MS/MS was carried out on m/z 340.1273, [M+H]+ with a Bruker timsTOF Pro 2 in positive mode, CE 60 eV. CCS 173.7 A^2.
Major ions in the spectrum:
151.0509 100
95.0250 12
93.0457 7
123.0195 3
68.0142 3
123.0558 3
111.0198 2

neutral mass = 339.1195
fragments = 151.0509 C7H7N2O2+
formula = C16H16F3N3O2
groups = amide; benzene ring; pyrazole; trifluoromethyl
smiles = CCN(C(=O)c1cc2n(n1)CCCO2)c1ccc(C(F)(F)F)cc1
